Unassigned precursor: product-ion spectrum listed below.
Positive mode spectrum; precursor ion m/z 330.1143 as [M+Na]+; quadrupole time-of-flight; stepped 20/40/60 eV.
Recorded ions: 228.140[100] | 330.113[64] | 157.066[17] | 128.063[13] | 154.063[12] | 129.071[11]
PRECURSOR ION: C16H21NNaO3S+
FORMULA: C16H21NO3S
GROUPS: amide, benzene ring
NAME: N-(1-methanesulfonylpropan-2-yl)-N-methyl-7,8-dihydronaphthalene-2-carboxamide
SMILES: CC(CS(C)(=O)=O)N(C)C(=O)c1ccc2c(c1)CCC=C2
